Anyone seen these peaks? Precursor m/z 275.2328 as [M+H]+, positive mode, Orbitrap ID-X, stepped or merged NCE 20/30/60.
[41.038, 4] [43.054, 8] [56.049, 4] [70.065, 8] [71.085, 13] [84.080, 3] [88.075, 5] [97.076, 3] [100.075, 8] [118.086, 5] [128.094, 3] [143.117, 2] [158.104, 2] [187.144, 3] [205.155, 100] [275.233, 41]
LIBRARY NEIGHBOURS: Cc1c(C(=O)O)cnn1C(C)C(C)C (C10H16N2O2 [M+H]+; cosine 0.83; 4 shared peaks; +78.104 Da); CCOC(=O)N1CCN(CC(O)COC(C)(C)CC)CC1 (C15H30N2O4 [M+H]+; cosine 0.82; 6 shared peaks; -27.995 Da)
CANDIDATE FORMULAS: C14H30N2O3 (-0.4 ppm)
FORMULA: C14H30N2O3
PRECURSOR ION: C14H31N2O3+
SMILES: CCC(C)(C)OCC(O)CN1CCN(CCO)CC1
